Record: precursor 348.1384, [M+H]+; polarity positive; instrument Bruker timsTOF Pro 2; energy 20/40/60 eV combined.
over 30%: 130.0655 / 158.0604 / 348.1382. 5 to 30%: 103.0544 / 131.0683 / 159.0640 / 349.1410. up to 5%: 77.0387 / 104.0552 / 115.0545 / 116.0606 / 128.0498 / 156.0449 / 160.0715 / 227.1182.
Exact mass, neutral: 347.1304. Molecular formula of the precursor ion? C17H22N3O3S+. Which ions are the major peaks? 158.0604 C10H8NO+; 130.0655 C9H8N+; 128.0498 C9H6N+. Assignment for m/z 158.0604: C10H8NO+. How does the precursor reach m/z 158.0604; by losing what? C7H14N2O2S. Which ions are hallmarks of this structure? 77.0387 = phenyl. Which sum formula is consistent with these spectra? C17H21N3O3S. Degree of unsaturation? 9. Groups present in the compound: tertiary amine, sulfonamide, benzene ring, pyridine, pyrrolidine. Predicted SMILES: C1(S(=O)(=O)NC2CC2)CCN(Cc2cc3ccccc3[nH]c2=O)C1.
